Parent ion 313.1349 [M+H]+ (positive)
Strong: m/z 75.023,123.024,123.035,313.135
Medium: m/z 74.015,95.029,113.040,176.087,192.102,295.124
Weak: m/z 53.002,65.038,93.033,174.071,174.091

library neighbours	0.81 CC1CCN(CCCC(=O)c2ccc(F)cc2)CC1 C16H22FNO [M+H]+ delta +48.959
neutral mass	312.1274
formula	C18H17FN2O2
fragments	295.124 C18H16FN2O+; 123.024 C7H4FO+; 95.029 C6H4F+; 75.023 C6H3+; 74.015 C6H2+
groups	amide, lactam, benzene ring, aryl fluoride
smiles	O=C(NCC1CC(=O)N(c2ccccc2)C1)c1ccccc1F
instrument	Orbitrap ID-X, MSn scans merged into one pseudo-MS2
collision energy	merged NCE 20/30/40/60
